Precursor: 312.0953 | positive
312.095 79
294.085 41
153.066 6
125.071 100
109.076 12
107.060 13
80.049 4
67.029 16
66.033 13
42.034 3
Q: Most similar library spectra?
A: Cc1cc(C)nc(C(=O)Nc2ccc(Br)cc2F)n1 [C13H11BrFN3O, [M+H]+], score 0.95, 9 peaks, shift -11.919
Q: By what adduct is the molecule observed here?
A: [M+H]+
Q: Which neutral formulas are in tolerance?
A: C14H12F3N3O2 (-0.4 ppm), C16H16ClF2NO (-2.7 ppm), C11H13F4N3O3 (-4.1 ppm); 27 CHNOPSFCl formulas within 5 ppm
Q: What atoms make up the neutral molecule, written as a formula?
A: C14H12F3N3O2
Q: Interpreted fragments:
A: 294.085 C14H11F3N3O+, 109.076 C6H9N2+, 107.060 C6H7N2+, 80.049 C5H6N+
Q: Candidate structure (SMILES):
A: Cc1cc(C)nc(C(=O)Nc2ccc(OC(F)(F)F)cc2)n1
Q: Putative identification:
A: 4,6-Dimethyl-N-[4-(trifluoromethoxy)phenyl]pyrimidine-2-carboxamide
Q: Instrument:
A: Orbitrap ID-X
Q: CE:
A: stepped or merged NCE 20/30/60
